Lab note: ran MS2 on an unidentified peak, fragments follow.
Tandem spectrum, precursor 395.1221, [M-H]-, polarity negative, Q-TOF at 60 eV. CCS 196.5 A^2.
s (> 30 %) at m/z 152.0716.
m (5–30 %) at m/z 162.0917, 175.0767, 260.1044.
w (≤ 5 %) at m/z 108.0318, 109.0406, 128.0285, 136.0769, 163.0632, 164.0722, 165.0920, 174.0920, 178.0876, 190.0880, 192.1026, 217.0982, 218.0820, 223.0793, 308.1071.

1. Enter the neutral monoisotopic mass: 396.1290
2. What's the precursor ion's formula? C17H23N4O3S2-
3. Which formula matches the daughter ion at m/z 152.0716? C8H10NO2-
4. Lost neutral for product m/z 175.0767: C6H12N4OS2
5. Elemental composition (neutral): C17H24N4O3S2
6. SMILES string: CCc1nnc(NC(=O)C(CCSC)N2C(=O)C3CCCCC3C2=O)s1
7. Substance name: 2-(1,3-dioxo-octahydro-1H-isoindol-2-yl)-N-(5-ethyl-1,3,4-thiadiazol-2-yl)-4-(methylsulfanyl)butanamide
